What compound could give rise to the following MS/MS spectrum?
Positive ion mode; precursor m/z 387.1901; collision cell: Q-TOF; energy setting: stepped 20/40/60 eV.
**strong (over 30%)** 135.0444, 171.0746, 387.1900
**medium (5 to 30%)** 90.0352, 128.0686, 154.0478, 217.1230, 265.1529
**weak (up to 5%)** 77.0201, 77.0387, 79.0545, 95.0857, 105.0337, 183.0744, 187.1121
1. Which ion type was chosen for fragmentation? [M+H]+
2. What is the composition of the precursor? C19H26F3N2O3+
3. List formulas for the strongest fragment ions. 171.0746 C5H10F3N2O+, 154.0478 C5H7F3NO+, 135.0444 C8H7O2+
4. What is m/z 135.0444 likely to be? C8H7O2+
5. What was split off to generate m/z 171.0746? C14H16O2
6. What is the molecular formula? C19H25F3N2O3
7. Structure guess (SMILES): CN(CCC(F)(F)F)C(=O)NCC1(c2ccc3c(c2)OCO3)CCCCC1
